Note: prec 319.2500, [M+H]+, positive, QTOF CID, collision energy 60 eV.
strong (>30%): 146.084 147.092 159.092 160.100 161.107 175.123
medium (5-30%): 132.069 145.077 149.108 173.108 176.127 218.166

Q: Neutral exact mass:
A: 318.2420
Q: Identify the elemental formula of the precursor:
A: C18H31N4O+
Q: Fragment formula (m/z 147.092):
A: C9H11N2+
Q: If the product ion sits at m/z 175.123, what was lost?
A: C7H16N2O
Q: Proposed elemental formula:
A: C18H30N4O
Q: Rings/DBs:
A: 6
Q: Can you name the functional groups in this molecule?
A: amide; tertiary amine; piperidine; pyrimidine
Q: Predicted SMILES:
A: Cc1cc(C)nc(C2CCN(C(C)C(=O)NCC(C)C)CC2)n1
